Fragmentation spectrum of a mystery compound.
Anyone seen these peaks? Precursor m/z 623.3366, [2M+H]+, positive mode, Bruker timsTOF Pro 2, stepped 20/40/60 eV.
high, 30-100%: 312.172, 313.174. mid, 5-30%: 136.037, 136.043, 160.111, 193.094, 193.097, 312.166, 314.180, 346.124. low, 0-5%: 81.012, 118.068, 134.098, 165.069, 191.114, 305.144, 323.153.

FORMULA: C18H21N3O2
GROUPS: amide; aniline nitrogen; benzene ring; pyridine
SMILES: Cc1cc(=O)[nH]cc1C(=O)N1Cc2ccccc2N(C)CC1C
